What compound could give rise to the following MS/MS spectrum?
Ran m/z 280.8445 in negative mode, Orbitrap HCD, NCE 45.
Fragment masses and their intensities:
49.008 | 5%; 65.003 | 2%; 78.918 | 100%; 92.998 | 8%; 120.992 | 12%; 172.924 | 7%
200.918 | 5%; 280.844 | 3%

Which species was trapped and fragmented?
[M-H]-
The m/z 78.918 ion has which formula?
Br-
Substructure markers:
78.918 = bromide
Give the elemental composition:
C6H4Br2O3
What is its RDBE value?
4
Give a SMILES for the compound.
Oc1cc(O)c(Br)c(O)c1Br
State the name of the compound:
2,4-dibromobenzene-1,3,5-triol
